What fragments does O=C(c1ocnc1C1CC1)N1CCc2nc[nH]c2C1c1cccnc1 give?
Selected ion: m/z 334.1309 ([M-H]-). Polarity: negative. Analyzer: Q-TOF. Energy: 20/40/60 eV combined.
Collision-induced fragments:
│ mz │ Rel. Int. │ assignment │
│ 108.045 │ 5.3 │ C6H6NO- │
│ 143.061 │ 14.3 │ C9H7N2- │
│ 151.051 │ 100.0 │ C7H7N2O2- │
│ 168.057 │ 81.6 │ C10H6N3- │
│ 170.073 │ 94.5 │ C10H8N3- │
│ 225.077 │ 14.6 │ C12H9N4O- │
│ 225.083 │ 4.6 │  │
│ 334.131 │ 35.5 │ C18H16N5O2- │
Collision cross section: 177.5
